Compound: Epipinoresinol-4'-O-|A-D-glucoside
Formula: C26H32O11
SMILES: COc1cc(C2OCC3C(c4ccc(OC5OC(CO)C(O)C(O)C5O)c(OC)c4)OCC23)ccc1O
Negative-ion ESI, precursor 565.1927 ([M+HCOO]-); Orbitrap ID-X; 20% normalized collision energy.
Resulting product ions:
strong (>30%): 357.134 [C20H21O6-]
medium (5-30%): 161.045 [C6H9O5-]
weak (<5%): 44.998 [CHO2-]
